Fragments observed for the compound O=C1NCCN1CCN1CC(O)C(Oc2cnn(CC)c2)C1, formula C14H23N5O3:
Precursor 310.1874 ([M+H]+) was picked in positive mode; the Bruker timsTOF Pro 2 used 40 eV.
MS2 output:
s [> 30 %]: 113.071 [C5H9N2O+]
m [5–30 %]: 142.098 [C6H12N3O+]; 182.129 [C9H16N3O+]
w [≤ 5 %]: 70.065 [C4H8N+]; 71.060 [C3H7N2+]; 96.081 [C6H10N+]
